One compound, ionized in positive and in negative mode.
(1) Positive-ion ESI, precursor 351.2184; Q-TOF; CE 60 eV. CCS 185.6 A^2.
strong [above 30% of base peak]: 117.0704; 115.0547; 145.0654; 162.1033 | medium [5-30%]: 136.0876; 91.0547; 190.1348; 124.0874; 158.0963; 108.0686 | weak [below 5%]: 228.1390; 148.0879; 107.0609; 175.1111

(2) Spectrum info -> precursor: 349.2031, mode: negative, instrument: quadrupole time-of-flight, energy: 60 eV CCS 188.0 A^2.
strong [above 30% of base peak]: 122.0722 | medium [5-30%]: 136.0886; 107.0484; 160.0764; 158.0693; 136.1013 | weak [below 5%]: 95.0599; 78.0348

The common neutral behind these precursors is 350.2111 from 351.2184 as [M+H]+; 350.2104 from 349.2031 as [M-H]-.
formula: C21H26N4O
fragments: from the [M-H]- precursor, 160.0764 C10H10NO-, 136.0886 C7H10N3-, 122.0722 C6H8N3-, 95.0599 C5H7N2-, 78.0348 C5H4N-
smiles: CCc1cc(N2CCCC(NC(=O)c3cccc4c3CCC4)C2)ncn1
